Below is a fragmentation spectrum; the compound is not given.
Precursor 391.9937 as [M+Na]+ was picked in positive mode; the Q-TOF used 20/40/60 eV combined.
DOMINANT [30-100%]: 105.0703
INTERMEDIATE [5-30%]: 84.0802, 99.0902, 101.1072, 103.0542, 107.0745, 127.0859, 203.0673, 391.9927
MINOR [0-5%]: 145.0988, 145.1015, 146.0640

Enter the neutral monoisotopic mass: 369.0034
Which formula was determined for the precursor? C15H16BrNNaO3S+
Predicted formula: C15H16BrNO3S
Which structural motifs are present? methoxy; sulfonamide; benzene ring; aryl bromide
Elucidated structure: COc1cc(S(=O)(=O)NC(C)c2ccccc2)ccc1Br
Can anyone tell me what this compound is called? 4-bromo-3-methoxy-N-(1-phenylethyl)benzene-1-sulfonamide
